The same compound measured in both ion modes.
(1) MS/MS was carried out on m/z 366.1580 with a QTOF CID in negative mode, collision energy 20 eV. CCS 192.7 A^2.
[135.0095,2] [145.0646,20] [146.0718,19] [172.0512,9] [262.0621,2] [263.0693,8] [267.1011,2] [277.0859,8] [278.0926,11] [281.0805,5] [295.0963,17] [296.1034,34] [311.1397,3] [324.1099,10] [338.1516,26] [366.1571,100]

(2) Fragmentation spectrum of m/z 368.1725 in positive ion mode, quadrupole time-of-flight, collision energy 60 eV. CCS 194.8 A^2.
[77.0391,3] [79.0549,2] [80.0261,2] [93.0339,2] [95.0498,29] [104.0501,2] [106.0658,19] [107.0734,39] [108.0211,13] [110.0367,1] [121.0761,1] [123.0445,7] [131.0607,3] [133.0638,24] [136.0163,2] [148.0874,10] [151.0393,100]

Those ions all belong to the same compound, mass 367.1653 from 366.1580 as [M-H]-; 367.1652 from 368.1725 as [M+H]+.
Q: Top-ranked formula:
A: C19H21N5O3
Q: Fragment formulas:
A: from the [M-H]- precursor, 324.1099 C16H14N5O3-; 263.0693 C17H11O3-; 145.0646 C10H9O-
Q: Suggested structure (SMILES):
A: COc1ccc(C(=O)Nc2cc(-n3cnnn3)ccc2C)c(OC(C)C)c1
